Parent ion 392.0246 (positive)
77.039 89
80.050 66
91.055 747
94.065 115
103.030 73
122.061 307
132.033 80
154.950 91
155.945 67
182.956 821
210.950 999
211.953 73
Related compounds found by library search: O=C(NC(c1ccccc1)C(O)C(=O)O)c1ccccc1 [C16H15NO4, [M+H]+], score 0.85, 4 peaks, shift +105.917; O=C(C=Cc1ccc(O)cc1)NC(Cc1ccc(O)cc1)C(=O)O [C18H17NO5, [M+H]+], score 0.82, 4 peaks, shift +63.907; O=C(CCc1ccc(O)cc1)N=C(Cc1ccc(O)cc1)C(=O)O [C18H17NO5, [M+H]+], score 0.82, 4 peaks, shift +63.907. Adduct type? [M+H]+. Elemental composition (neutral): C16H14BrN3O4. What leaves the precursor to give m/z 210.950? C9H11NO3. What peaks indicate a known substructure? 77.039 = phenyl. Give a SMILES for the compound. COc1ccc(-c2noc(=O)n2Cc2cc(C3CC3)no2)cc1Br. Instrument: Bruker timsTOF Pro 2. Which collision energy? 60 eV. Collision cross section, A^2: 189.3.
